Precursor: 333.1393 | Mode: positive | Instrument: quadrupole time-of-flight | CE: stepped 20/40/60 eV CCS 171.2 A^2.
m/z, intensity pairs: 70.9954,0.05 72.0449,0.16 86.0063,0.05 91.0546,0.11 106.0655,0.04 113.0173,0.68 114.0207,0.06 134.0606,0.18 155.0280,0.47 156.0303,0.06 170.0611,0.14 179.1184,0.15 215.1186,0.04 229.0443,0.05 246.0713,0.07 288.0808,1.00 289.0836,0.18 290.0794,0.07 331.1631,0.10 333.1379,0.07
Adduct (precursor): [M+H]+. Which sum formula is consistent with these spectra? C16H20N4O2S. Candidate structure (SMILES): CC(=O)Nc1nc(CNc2ccc(C(=O)N(C)C)c(C)c2)cs1.
